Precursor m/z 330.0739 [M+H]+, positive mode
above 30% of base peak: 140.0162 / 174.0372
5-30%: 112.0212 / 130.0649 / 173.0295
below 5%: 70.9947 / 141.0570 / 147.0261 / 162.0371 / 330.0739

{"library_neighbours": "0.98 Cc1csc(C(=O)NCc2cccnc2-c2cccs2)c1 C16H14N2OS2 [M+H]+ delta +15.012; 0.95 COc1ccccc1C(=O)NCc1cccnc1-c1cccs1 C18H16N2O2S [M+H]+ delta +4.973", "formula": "C16H15N3OS2", "precursor_ion": "C16H16N3OS2+", "smiles": "c1(C)nc(C)c(C(=O)NCc2cccnc2-c2cccs2)s1", "instrument": "Orbitrap ID-X", "collision_energy": "45% (normalized)"}
